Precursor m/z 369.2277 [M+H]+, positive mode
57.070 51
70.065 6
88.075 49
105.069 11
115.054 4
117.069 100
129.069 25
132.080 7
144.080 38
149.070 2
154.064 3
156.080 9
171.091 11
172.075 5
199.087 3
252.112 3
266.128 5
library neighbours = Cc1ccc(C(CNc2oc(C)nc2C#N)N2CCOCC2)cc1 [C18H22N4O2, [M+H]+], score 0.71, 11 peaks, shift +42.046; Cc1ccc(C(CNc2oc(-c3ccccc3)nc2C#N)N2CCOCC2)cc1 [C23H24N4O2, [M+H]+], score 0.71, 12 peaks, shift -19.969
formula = C21H28N4O2
fragments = 117.069 C9H9+; 88.075 C4H10NO+; 57.070 C4H9+
smiles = N1(C(CNc2oc(C(C)(C)C)nc2C#N)c2ccc(C)cc2)CCOCC1
instrument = Orbitrap ID-X
collision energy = 60% (normalized)
